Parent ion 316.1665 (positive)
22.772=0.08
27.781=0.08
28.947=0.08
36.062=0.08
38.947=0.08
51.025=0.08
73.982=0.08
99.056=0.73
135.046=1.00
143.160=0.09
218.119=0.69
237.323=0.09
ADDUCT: [M+H]+
NEUTRAL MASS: 315.1583
FORMULA: C17H21N3O3
FRAGMENTS: 218.119 C13H16NO2+, 99.056 C4H7N2O+, 51.025 C4H3+
NAME: 4-(hydroxymethyl)-N-[(1S,2R)-2-[(1-methyl-1H-pyrazol-4-yl)oxy]cyclopentyl]benzamide
SMILES: C1(Oc2cnn(C)c2)CCCC1NC(=O)c1ccc(CO)cc1
INSTRUMENT: Bruker timsTOF Pro 2
COLLISION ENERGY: 20/40/60 eV combined
CCS: 253.1
